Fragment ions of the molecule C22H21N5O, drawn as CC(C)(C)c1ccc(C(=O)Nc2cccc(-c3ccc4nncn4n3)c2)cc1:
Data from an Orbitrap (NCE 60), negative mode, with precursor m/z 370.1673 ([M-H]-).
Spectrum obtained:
**High (>30%)** 119.036,354.135,370.166
**Mid (5-30%)** 41.998,92.025,143.025,236.057,277.133
